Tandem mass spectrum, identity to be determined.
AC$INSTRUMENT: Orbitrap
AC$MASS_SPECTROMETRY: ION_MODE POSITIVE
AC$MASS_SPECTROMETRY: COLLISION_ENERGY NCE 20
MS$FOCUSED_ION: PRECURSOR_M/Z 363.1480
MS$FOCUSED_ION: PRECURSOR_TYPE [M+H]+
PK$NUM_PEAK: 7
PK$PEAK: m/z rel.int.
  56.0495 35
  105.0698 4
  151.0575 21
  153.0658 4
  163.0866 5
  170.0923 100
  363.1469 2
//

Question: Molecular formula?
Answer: C17H22N4O3S
Question: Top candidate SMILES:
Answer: CSCc1cccc(CNC(=O)NC2CCOC2c2nc(C)no2)c1
Question: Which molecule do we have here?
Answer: rac-3-[(2R,3S)-2-(3-methyl-1,2,4-oxadiazol-5-yl)oxolan-3-yl]-1-({3-[(methylsulfanyl)methyl]phenyl}methyl)urea
